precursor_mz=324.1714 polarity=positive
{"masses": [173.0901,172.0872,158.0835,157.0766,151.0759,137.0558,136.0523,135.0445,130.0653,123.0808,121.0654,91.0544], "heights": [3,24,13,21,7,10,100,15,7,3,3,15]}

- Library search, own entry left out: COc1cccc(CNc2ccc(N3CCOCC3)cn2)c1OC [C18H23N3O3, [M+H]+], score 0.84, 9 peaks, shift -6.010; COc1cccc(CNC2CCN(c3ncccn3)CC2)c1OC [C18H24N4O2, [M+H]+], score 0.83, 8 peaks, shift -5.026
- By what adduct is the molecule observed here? [M+H]+
- Predicted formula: C19H21N3O2
- Candidate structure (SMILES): COc1cccc(CNCc2ccc(-n3ccnc3)cc2)c1OC
- MS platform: Bruker timsTOF Pro 2
- CE: 40 eV
- Collision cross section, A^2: 185.6
